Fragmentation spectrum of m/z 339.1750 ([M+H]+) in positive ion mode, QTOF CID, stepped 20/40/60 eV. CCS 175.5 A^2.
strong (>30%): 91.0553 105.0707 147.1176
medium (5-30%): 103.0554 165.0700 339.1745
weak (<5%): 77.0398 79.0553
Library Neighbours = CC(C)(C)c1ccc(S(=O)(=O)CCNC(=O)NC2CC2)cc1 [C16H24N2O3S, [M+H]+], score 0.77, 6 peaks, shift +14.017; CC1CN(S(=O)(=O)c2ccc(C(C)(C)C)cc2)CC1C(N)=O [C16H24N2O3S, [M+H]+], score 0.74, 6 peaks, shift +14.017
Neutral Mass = 338.1664
Formula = C17H26N2O3S
Fragments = 147.1176 C11H15+, 79.0553 C6H7+
Diagnostic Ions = 77.0398 = phenyl
Smiles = CCC(CC)(C(=O)N1CCC(NS(C)(=O)=O)C1)c1ccccc1
Name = N-[1-(2-ethyl-2-phenylbutanoyl)pyrrolidin-3-yl]methanesulfonamide
